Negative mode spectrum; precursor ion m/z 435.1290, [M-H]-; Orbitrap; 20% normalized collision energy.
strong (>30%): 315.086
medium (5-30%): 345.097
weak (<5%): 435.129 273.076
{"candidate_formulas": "C21H24O10 (-1.5 ppm), C21H20F4N4S (+4.1 ppm), C22H20N4O6 (-4.6 ppm); 131 CHNOPSFCl formulas within 5 ppm", "formula": "C21H24O10", "precursor_ion": "C21H23O10-", "fragments": "345.097 C18H17O7-; 315.086 C17H15O6-", "class": "Phenylpropanoids and polyketides > Linear 1,3-diarylpropanoids", "np_class": "Shikimates and Phenylpropanoids > Flavonoids", "smiles": "O=C(CCc1ccc(O)cc1)c1c(O)cc(O)c(C2OC(CO)C(O)C(O)C2O)c1O", "name": "Nothofagin"}
